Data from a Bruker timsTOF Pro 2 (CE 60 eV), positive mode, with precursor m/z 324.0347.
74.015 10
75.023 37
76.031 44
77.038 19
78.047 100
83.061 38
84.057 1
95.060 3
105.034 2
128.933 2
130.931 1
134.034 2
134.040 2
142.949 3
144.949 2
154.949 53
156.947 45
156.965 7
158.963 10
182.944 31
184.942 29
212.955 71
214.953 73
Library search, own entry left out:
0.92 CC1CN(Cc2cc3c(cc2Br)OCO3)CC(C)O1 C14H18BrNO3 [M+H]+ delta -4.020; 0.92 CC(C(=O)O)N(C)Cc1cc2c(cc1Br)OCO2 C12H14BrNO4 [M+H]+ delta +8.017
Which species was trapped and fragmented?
[M+H]+
Neutral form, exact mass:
323.0269
What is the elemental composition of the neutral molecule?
C13H14BrN3O2
Peak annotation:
212.955 C8H6BrO2+, 154.949 C6H4Br+, 83.061 C4H7N2+, 78.047 C6H6+, 76.031 C6H4+
Structural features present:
secondary amine; benzene ring; pyrazole; aryl bromide
In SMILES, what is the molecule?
Cn1nccc1CNCc1cc(Br)c2c(c1)OCO2
